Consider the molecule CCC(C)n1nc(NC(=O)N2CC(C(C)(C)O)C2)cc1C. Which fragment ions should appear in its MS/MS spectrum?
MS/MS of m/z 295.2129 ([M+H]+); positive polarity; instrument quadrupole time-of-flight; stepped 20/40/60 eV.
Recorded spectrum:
LARGE at m/z 124.0513, 180.1139, 295.2136.
MEDIUM at m/z 96.0562, 116.1079, 209.1404.
SMALL at m/z 69.0702, 98.0971, 153.0779, 239.1509.
